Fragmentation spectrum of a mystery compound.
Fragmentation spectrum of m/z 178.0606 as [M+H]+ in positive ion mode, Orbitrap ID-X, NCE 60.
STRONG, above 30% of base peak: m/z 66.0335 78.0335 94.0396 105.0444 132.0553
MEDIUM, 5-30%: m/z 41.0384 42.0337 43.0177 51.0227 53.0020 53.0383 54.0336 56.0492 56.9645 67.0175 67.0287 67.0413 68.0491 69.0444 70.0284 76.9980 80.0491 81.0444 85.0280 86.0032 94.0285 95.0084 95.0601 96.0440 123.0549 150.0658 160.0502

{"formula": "C8H7N3O2", "smiles": "Cc1c(C(=O)O)cnc2ccnn12"}
